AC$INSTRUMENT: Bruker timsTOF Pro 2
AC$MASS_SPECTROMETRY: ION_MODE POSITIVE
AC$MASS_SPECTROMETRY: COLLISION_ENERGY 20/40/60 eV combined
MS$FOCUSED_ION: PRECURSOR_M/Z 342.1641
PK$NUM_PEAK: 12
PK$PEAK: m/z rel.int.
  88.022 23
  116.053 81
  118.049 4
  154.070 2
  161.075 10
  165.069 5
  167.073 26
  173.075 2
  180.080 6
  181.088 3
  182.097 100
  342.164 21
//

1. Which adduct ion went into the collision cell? [M+H]+
2. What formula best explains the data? C19H23N3OS
3. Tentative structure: O=C(CN1CCSCC1)N1CC=C(c2c[nH]c3ccccc23)CC1
